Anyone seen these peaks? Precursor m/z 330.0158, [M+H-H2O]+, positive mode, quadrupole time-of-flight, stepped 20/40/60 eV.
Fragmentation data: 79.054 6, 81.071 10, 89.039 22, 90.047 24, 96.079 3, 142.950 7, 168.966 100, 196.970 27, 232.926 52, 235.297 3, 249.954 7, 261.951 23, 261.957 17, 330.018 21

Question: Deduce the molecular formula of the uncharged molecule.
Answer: C13H18BrNO3S
Question: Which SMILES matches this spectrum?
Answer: Cc1ccc(Br)c(S(=O)(=O)NCC2CCCC2O)c1
